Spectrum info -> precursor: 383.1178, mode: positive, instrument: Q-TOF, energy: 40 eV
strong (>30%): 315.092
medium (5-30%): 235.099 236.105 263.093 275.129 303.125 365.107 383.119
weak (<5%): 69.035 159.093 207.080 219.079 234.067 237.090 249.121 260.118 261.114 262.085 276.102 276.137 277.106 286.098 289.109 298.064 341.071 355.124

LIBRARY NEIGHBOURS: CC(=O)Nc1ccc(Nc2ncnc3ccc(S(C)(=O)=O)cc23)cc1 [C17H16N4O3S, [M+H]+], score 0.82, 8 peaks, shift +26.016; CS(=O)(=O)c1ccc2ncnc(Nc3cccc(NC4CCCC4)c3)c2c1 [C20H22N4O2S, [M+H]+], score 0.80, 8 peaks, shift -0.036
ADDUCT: [M+H]+
NEUTRAL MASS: 382.1100
CANDIDATE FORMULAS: C19H18N4O3S (+1.5 ppm), C16H25ClF2N2S2 (-2.8 ppm), C13H19N8O2PS (+4.2 ppm), C13H20ClF5N2O3 (+5.9 ppm); 152 CHNOPSFCl formulas within 10 ppm
FORMULA: C19H18N4O3S
FRAGMENTS: 315.092 C15H15N4O2S+, 303.125 C18H15N4O+, 235.099 C14H11N4+
RDBE: 13
SMILES: CS(=O)(=O)c1ccc2ncnc(Nc3cccc(NC(=O)C4CC4)c3)c2c1
